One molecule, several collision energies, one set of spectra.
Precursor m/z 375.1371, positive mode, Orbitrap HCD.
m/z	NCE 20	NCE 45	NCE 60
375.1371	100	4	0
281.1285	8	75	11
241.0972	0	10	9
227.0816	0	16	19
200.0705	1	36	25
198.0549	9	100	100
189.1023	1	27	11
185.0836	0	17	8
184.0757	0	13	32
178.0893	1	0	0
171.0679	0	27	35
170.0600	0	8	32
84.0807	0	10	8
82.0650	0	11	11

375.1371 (C19H23N2O4S+) rules the low-energy spectrum, and 198.0549 (C12H8NO2+) rules the high-energy one.
Ion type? [M+H]+. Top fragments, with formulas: 281.1285 C17H17N2O2+, 241.0972 C14H13N2O2+, 227.0816 C13H11N2O2+, 200.0705 C12H10NO2+, 198.0549 C12H8NO2+, 189.1023 C11H13N2O+, 170.0600 C11H8NO+, 84.0807 C5H10N+. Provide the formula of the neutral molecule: C19H22N2O4S. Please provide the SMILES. CCS(=O)(=O)C1CCN(C(=O)c2cnccc2Oc2ccccc2)CC1.
